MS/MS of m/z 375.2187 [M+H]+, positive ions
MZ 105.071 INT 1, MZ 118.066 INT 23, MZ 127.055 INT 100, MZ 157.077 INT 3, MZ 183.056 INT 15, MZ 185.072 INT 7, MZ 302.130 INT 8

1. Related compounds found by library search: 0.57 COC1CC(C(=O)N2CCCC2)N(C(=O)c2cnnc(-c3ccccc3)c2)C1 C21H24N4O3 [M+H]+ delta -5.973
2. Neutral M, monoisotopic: 374.2107
3. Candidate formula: C23H26N4O
4. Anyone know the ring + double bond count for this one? 13
5. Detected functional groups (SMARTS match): amide; tertiary amine; benzene ring
6. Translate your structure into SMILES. CC(C)N(C)Cc1ccccc1CNC(=O)c1cnnc(-c2ccccc2)c1
7. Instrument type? Bruker timsTOF Pro 2
8. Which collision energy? 40 eV
9. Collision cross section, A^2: 200.2
